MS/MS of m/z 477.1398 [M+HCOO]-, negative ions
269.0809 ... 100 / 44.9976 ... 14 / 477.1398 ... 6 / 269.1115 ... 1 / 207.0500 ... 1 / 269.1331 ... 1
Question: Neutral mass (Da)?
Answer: 432.1420
Question: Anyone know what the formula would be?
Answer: C22H24O9
Question: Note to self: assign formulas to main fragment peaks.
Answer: 269.0809 C16H13O4-, 44.9976 CHO2-
Question: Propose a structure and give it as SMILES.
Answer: c1cccc(C2CC(=O)c3c(OC)cc(OC4OC(CO)C(O)C(O)C4O)cc3O2)c1
Question: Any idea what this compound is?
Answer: 5-MethoxyPinocembroside
Question: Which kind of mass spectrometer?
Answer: Orbitrap ID-X
Question: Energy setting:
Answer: NCE 15
